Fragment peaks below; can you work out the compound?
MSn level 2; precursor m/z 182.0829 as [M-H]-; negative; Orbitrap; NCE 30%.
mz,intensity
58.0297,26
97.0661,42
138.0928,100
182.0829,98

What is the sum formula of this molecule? C9H13NO3
Translate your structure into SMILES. O=C1CC2CCC(C(=O)O)CC2N1
